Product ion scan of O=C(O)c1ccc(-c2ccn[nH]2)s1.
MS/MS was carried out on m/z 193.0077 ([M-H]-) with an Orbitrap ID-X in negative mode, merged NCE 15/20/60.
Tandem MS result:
high: m/z 56.9803, 149.0171 [C7H5N2S-]
mid: m/z 91.0302
low: m/z 67.0300 [C3H3N2-], 121.0112, 193.0068 [C8H5N2O2S-]
